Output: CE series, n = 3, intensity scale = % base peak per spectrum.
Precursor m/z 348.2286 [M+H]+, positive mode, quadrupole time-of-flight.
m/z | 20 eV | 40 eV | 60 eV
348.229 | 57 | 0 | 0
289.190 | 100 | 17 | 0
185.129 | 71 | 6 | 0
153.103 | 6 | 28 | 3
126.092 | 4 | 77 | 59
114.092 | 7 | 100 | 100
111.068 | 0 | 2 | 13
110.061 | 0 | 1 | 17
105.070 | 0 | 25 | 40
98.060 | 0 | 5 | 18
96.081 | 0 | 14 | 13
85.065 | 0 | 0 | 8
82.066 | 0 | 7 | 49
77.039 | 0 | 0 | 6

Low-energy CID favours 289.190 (C17H25N2O2+), whereas high-energy CID favours 114.092 (C6H12NO+).
FORMULA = C19H29N3O3
SMILES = c1ccc(C)c(CN(C)C(=O)CN2CCCC2(COC)C(=O)NC)c1
